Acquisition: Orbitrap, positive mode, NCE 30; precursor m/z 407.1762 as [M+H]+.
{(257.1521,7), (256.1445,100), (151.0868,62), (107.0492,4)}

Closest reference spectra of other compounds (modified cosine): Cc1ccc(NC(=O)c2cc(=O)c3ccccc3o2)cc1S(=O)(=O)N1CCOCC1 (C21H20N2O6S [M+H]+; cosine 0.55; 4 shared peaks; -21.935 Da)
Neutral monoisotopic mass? 406.1675
Which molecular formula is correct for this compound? C19H26N4O4S
Structural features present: amide; sulfonamide; benzene ring; morpholine; pyrazole
Molecular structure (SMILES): CCCc1cc(C(=O)Nc2ccc(CS(=O)(=O)N3CCOCC3)cc2)n(C)n1
State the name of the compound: 1-methyl-N-{4-[(4-morpholinylsulfonyl)methyl]phenyl}-3-propyl-1H-pyrazole-5-carboxamide
